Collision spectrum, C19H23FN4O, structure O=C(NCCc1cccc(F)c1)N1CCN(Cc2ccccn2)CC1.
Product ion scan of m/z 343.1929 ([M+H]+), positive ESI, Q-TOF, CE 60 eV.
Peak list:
| M/Z | relative abundance (%) |
| ---: | ---: |
| 92.0499 | 100 |
| 99.0923 | 94 |
| 135.0923 | 53 |
| 84.0683 | 27 |
| 70.0655 | 24 |
| 178.1343 | 22 |
| 103.0550 | 20 |
| 106.0655 | 17 |
| 85.0763 | 17 |
| 94.0652 | 17 |
| 80.0497 | 16 |
| 118.0656 | 14 |
| 121.0768 | 12 |
| 83.0606 | 11 |
| 134.0835 | 11 |
| 123.0613 | 10 |
| 119.0630 | 8 |
